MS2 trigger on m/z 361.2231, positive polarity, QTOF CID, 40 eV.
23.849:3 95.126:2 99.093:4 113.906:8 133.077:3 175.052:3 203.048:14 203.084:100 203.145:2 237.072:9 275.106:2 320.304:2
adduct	[M+H]+
neutral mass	360.2161
candidate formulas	C19H28N4O3 (-0.9 ppm), C11H30ClFN8O2 (-1.7 ppm), C17H33N2O4P (-5.5 ppm), C13H30F2N4O5 (-7.2 ppm); 29 CHNOPSFCl formulas within 10 ppm
formula	C19H28N4O3
name	8-[4-(2-hydroxybutyl)piperazine-1-carbonyl]-5-methyl-2,3,4,5-tetrahydro-1H-1,5-benzodiazepin-2-one
smiles	c12cc(C(=O)N3CCN(CC(O)CC)CC3)ccc1N(C)CCC(=O)N2
